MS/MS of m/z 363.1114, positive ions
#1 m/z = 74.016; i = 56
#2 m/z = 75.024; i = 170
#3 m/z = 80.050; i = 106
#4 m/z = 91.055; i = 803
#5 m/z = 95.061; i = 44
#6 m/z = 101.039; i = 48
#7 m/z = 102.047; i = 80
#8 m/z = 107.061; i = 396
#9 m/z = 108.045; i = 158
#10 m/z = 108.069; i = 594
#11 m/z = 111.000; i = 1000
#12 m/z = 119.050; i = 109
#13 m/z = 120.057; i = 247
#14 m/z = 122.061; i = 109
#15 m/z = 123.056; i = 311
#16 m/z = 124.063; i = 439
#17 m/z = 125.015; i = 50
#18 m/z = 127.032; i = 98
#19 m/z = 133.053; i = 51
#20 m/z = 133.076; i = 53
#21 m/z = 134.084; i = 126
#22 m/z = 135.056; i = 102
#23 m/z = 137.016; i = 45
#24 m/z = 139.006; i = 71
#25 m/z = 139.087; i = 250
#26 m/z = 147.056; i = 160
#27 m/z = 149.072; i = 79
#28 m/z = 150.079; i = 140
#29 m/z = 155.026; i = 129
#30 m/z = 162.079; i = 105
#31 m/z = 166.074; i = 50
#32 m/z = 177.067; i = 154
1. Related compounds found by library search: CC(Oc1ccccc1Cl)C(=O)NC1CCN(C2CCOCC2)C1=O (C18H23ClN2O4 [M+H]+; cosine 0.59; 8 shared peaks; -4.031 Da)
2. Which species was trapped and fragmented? [M+H]+
3. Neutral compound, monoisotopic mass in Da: 362.1033
4. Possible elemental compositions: C11H25Cl2N4O3P (0.0 ppm), C11H19ClN8O2S (+0.3 ppm), C18H19ClN2O4 (+2.2 ppm), C14H20F5O3P (-8.0 ppm), C14H21ClFN4O2P (-9.2 ppm); 115 CHNOPSFCl formulas within 10 ppm
5. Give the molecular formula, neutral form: C18H19ClN2O4
6. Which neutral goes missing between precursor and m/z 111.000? C12H16N2O4
7. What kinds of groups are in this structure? amide; methoxy; benzene ring; aryl chloride
8. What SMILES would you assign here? COc1ccc(NC(C)=O)cc1NC(=O)C(C)Oc1cccc(Cl)c1
9. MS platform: Bruker timsTOF Pro 2
10. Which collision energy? 60 eV
11. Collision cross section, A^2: 188.8
